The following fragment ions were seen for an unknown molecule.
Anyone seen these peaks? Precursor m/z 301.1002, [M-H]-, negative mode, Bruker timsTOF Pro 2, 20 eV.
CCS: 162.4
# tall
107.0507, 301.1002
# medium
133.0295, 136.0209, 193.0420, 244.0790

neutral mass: 302.1067
formula: C16H15FN2O3
smiles: CNC(=O)c1cc(NC(=O)Cc2cccc(O)c2)ccc1F
